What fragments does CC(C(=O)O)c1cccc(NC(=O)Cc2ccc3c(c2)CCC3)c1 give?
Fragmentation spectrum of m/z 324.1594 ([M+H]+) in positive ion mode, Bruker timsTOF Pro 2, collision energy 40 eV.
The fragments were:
91.055 [9] C7H7+
116.062 [5] C9H8+
120.081 [17] C8H10N+
122.097 [5] C8H12N+
129.070 [12] C10H9+
131.086 [100] C10H11+
148.076 [4] C9H10NO+
157.065 [6] C11H9O+
